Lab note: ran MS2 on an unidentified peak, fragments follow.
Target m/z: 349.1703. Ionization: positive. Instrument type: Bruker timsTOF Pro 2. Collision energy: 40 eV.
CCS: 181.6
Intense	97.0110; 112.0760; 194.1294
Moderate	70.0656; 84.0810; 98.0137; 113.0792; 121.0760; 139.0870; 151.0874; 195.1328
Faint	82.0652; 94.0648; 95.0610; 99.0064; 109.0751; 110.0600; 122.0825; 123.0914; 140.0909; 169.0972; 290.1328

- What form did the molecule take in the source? [M+H]+
- Neutral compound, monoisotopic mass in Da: 348.1620
- Fragment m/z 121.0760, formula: C7H9N2+
- Formula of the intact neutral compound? C17H24N4O2S
- functional_groups: amide; tertiary amine; morpholine; thiophene; pyrazole
- Identify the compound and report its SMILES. Cc1cnn(CC2CN(CC(=O)N(C)Cc3cccs3)CCO2)c1
